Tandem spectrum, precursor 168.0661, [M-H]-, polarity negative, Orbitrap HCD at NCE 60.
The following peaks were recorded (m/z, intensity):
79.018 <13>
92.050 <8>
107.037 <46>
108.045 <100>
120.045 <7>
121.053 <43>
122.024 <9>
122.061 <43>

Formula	C8H11NO3
Fragments	122.061 C7H8NO-, 122.024 C6H4NO2-, 121.053 C7H7NO-, 108.045 C6H6NO-, 107.037 C6H5NO-
Class	Pyridines and derivatives / Pyridoxines
Smiles	Cc1ncc(CO)c(CO)c1O
Name	pyridoxine
Reported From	Homo sapiens, Escherichia coli
